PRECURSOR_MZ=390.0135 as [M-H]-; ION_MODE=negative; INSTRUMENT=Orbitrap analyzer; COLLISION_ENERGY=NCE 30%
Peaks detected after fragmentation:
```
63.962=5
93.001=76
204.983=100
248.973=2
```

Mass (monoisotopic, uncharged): 391.0205. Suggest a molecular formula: C14H12ClF2N3O4S. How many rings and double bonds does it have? 9. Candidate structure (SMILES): CCS(=O)(=O)c1ncc(Cl)c(C(=O)Nc2ccc(OC(F)F)cc2)n1.
